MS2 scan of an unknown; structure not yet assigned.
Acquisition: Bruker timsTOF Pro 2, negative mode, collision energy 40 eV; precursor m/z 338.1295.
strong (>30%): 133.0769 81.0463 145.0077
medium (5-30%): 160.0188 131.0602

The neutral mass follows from [M-H]- as 338.1295 + 1.0073 = 339.1368 Da.
Accurate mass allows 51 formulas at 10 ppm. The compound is C14H21N5O3S (+0.8 ppm, 7 rings plus double bonds).
Product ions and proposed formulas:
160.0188 C4H6N3O2S-, loss of C10H14N2O
145.0077 C4H5N2O2S-, loss of C10H15N3O
133.0769 C8H9N2-, loss of C6H11N3O3S
131.0602 C8H7N2-, loss of C6H13N3O3S
81.0463 C4H5N2-, loss of C10H15N3O3S
Annotated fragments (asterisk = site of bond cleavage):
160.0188 *N(*)S(=O)(=O)c1cn(C)cn1
145.0077 *S(=O)(=O)c1cn(C)cn1
81.0463 *c1cn(C)cn1
Verdict: Cc1[nH]c(C2CC(OC)CN2S(=O)(=O)c2cn(C)cn2)nc1C (formula C14H21N5O3S).
